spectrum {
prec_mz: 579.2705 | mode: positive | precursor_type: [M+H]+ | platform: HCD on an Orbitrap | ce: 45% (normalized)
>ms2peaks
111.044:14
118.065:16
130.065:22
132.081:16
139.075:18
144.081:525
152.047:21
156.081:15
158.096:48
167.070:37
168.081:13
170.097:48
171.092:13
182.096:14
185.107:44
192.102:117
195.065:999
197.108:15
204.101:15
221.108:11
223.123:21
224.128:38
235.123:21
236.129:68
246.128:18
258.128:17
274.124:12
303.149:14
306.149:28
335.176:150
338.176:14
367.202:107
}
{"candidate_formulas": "C20H36ClF5N10O2 (+0.1 ppm), C32H38N2O8 (+0.7 ppm), C36H33F3N4 (-4.3 ppm), C29H43F4O3PS (+4.4 ppm); 228 CHNOPSFCl formulas within 5 ppm", "formula": "C32H38N2O8", "fragments": "335.176 C21H23N2O2+; 195.065 C10H11O4+; 144.081 C10H10N+", "class": "Alkaloids and derivatives > Yohimbine alkaloids", "np_class": "Alkaloids; Tryptophan alkaloids", "name": "Deserpidine", "smiles": "COC(=O)C1C2CC3c4[nH]c5ccccc5c4CCN3CC2CC(OC(=O)c2cc(OC)c(OC)c(OC)c2)C1OC"}
